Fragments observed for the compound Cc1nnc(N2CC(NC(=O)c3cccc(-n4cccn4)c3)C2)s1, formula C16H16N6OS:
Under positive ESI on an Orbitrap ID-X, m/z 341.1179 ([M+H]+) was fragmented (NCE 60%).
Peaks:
Strong at m/z 143.0603 [C9H7N2+], 171.0555 [C10H7N2O+].
Medium at m/z 54.0335 [C3H4N+], 69.0444 [C3H5N2+], 71.9898, 86.0055, 95.0600, 99.0008 [C3H3N2S+], 113.0165 [C4H5N2S+], 116.0275 [C3H6N3S+], 116.0492 [C8H6N+], 128.0275 [C4H6N3S+], 134.0598 [C8H8NO+], 154.0433 [C6H8N3S+], 170.0714 [C10H8N3+], 196.0875 [C12H10N3+].
